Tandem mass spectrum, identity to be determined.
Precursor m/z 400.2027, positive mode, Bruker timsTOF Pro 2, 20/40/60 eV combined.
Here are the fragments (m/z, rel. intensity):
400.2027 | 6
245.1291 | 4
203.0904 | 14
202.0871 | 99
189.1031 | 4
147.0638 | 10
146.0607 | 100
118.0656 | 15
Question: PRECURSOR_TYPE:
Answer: [M+H]+
Question: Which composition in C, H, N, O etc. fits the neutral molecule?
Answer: C25H25N3O2
Question: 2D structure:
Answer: c1cccc(C2c3cccn3CCN2C(=O)c2ccc3c(c2)CCN3C(=O)CC)c1
